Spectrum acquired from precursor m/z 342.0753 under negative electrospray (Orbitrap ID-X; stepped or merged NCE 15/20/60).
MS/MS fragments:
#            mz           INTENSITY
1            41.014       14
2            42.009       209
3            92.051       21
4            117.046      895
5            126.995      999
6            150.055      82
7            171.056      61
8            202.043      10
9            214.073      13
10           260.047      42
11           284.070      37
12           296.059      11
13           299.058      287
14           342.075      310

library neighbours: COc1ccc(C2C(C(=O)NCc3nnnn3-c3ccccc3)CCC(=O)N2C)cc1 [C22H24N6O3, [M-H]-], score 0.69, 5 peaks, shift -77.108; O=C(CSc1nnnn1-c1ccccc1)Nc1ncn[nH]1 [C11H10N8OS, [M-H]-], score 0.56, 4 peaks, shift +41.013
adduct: [M-H]-
formula: C16H14ClN5O2
smiles: O=C(COc1ccc(Cl)cc1)NCc1nnnn1-c1ccccc1
